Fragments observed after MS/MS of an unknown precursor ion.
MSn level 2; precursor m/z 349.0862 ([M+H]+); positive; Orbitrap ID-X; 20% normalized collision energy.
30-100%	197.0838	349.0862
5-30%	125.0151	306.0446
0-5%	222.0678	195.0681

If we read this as [M+H]+, the neutral should be 349.0862 - 1.0073 = 348.0789 Da.
Accurate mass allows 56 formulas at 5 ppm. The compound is C18H18Cl2N2O (-2.0 ppm, 10 rings plus double bonds).
Going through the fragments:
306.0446 C16H14Cl2NO+, loss of C2H5N
222.0678 C12H13ClNO+, loss of C6H6ClN
197.0838 C10H14ClN2+, loss of C8H5ClO
125.0151 C7H6Cl+, loss of C11H13ClN2O; chlorobenzyl
Observed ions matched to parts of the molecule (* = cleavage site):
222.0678 *CCN(CC*)C(=O)Cc1ccc(Cl)cc1
197.0838 *N1CCN(c2ccc(Cl)cc2)CC1
125.0151 *Cc1ccc(Cl)cc1
This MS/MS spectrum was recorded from O=C(Cc1ccc(Cl)cc1)N1CCN(c2ccc(Cl)cc2)CC1, which has the formula C18H18Cl2N2O.
